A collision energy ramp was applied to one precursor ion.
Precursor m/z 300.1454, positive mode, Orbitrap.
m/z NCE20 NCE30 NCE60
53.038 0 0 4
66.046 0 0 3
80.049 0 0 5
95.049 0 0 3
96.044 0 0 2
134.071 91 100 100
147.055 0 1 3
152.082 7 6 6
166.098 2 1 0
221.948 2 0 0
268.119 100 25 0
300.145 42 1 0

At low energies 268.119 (C14H14N5O+) dominates the spectrum; 134.071 (C7H8N3+) does so at high energies.
{"adduct": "[M+H]+", "fragments": "268.119 C14H14N5O+, 134.071 C7H8N3+", "formula": "C15H17N5O2", "smiles": "COCc1nc2n(n1)CC(Nc1nc3ccccc3o1)CC2"}
